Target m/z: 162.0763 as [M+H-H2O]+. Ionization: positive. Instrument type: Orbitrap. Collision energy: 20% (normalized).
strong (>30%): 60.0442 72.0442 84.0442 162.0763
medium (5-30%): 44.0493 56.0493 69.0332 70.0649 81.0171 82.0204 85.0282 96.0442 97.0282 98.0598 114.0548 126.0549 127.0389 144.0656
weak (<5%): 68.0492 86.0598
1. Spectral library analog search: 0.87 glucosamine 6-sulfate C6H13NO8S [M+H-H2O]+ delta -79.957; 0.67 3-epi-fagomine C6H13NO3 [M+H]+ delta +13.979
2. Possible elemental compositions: C6H13NO5 (+1.2 ppm), C7H17NS2 (-3.6 ppm)
3. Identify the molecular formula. C6H13NO5
4. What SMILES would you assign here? C(O)C(O)C(O)C(O)C(N)C=O
